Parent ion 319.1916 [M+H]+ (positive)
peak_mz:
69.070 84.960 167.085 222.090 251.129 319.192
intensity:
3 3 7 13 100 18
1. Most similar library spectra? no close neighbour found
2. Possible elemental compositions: C16H27FO5 (+0.2 ppm), C20H22N4 (-0.4 ppm), C19H26O4 (+3.8 ppm), C17H23FN4O (-4.0 ppm), C9H25ClF2N8 (-4.9 ppm); 10 CHNOPSFCl formulas within 5 ppm
3. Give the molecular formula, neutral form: C20H22N4
4. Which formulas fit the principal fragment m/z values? 251.129 C15H15N4+, 222.090 C13H10N4+
5. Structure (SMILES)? CCCc1cc(NC2CCCC2)n2c(nc3ccccc32)c1C#N
6. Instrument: Orbitrap ID-X
7. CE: NCE 45%
